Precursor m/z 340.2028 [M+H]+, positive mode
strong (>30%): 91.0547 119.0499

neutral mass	339.1947
formula	C20H25N3O2
smiles	Cc1ccccc1C(=O)N1CC2CCCC2(c2nc(C(C)C)no2)C1
instrument	Bruker timsTOF Pro 2
collision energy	40 eV
ccs	180.6
